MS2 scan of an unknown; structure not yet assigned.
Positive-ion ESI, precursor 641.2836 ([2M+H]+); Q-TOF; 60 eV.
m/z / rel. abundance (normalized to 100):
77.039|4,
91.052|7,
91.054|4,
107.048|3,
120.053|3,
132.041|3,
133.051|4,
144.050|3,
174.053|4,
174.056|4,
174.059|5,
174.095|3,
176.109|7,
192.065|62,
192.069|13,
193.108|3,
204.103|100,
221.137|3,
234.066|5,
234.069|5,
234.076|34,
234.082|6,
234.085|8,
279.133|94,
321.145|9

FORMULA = C16H20N2O5
SMILES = CC(=O)OCC(=O)NCc1ccc(C(=O)N2CCOCC2)cc1
